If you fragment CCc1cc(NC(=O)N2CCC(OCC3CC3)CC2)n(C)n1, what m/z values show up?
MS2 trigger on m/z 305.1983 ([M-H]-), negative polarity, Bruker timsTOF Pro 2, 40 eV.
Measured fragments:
<5%: 123.0564. 5-30%: 233.1403 109.0646 69.0344 179.0926 71.0503 120.0196 152.0825. >30%: 124.0873 150.0671 305.1992 135.0433.
